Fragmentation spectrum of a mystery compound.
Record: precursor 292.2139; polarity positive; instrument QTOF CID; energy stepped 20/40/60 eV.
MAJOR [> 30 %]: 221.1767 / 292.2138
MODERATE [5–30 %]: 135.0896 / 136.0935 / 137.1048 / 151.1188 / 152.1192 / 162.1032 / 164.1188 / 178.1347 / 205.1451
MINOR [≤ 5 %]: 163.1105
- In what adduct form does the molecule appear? [M+H]+
- Suggest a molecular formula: C15H25N5O
- Structure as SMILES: O=C(NCC)N1CCN(c2cc(C)nc(C(C)C)n2)CC1
